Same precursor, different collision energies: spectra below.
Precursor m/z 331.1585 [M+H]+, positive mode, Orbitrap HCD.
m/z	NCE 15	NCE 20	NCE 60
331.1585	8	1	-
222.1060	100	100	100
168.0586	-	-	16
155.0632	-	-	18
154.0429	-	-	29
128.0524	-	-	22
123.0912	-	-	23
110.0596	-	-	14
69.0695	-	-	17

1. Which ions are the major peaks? 222.1060 C11H16N3S+; 168.0586 C7H10N3S+; 154.0429 C6H8N3S+; 110.0596 C6H8NO+; 69.0695 C5H9+
2. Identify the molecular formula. C17H22N4OS
3. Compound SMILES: Cc1cnccc1OCC1CCN(c2nc(C3CC3)ns2)CC1
